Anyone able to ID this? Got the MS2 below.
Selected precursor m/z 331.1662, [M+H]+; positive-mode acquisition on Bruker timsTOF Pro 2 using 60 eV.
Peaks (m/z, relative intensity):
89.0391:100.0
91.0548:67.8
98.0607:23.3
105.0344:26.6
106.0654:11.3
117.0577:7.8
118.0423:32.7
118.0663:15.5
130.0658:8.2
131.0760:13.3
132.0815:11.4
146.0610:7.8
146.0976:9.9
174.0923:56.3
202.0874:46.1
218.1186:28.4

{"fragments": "218.1186 C13H16NO2+; 202.0874 C12H12NO2+; 174.0923 C11H12NO+; 118.0423 C8H6O+; 105.0344 C7H5O+; 98.0607 C5H8NO+; 91.0548 C7H7+; 89.0391 C7H5+", "diagnostic_ions": "105.0344 = benzoyl; 91.0548 = benzyl/tropylium", "formula": "C18H22N2O4", "rdbe": "9", "smiles": "CC1(C(=O)O)CCN(C(=O)c2ccc(CN3CCCC3=O)cc2)C1"}
